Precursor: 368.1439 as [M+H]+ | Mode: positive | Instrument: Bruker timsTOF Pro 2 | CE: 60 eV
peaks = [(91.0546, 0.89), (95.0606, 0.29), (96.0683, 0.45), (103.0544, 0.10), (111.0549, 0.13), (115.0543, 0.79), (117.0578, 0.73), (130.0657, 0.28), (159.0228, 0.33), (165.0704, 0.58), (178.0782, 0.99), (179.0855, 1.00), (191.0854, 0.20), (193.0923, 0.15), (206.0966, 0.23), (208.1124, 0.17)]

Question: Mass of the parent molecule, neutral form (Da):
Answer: 367.1354
Question: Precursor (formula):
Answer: C20H22N3O2S+
Question: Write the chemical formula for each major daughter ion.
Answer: 179.0855 C14H11+, 178.0782 C14H10+, 91.0546 C7H7+
Question: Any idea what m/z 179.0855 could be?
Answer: C14H11+
Question: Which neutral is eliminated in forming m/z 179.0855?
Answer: C6H11N3O2S
Question: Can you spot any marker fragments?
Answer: 91.0546 = benzyl/tropylium
Question: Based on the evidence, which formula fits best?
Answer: C20H21N3O2S
Question: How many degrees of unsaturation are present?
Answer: 12
Question: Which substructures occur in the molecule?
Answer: sulfonamide, benzene ring, pyrazole
Question: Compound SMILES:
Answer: Cc1nn(C)cc1S(=O)(=O)N1Cc2ccccc2C(c2ccccc2)C1
